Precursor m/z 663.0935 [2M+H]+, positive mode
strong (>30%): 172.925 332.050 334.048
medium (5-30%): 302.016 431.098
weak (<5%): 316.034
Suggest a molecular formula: C13H18BrNO4. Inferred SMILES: COCC1CN(C(=O)c2coc(Br)c2)CC(C)(C)O1. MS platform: Bruker timsTOF Pro 2. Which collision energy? stepped 20/40/60 eV. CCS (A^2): 232.6.
